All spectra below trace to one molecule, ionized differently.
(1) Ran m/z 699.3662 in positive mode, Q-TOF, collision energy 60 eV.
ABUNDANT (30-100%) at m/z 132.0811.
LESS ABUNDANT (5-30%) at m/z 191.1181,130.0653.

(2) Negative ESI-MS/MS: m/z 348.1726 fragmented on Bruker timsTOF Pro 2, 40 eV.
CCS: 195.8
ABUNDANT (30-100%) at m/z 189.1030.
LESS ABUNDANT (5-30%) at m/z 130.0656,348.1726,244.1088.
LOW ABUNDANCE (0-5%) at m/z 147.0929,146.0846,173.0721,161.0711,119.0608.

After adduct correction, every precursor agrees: 349.1795 from 699.3662 as [2M+H]+; 349.1799 from 348.1726 as [M-H]-.
1. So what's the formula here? C21H23N3O2
2. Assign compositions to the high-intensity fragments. from the [M-H]- precursor, 244.1088 C13H14N3O2-; 189.1030 C11H13N2O-; 130.0656 C9H8N-
3. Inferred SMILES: CC(=O)N1CCCc2cc(NC(=O)C3Cc4ccccc4CN3)ccc21
